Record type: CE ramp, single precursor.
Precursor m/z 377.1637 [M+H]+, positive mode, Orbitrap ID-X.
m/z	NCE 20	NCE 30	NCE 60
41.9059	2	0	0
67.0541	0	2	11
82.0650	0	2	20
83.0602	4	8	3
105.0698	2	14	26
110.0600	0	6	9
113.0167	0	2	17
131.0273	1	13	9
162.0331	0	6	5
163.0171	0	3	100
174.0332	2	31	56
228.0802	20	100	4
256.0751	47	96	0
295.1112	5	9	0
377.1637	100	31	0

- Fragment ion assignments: 256.0751 C10H14N3O3S+, 228.0802 C9H14N3O2S+, 174.0332 C5H8N3O2S+, 105.0698 C8H9+, 82.0650 C5H8N+, 67.0541 C5H7+
- Which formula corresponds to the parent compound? C18H24N4O3S
- Substance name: 1-[(1-methyl-1H-imidazol-4-yl)sulfonyl]-N-(2-phenylethyl)piperidine-4-carboxamide
- Deduced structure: Cn1cnc(S(=O)(=O)N2CCC(C(=O)NCCc3ccccc3)CC2)c1
